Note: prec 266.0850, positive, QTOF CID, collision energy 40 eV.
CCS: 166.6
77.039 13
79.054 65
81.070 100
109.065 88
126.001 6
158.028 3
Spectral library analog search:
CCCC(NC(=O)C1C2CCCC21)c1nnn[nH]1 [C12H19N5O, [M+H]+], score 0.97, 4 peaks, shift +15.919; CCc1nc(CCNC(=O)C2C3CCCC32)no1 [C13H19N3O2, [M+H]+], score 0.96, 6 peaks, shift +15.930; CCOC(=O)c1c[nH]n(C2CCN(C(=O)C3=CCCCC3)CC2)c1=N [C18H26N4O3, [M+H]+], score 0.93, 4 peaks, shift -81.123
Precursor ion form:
[M+H]+
Provide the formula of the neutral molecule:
C13H15NO3S
So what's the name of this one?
methyl 5-{bicyclo[3.1.0]hexane-6-amido}thiophene-3-carboxylate
What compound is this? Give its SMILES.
COC(=O)c1csc(NC(=O)C2C3CCCC32)c1
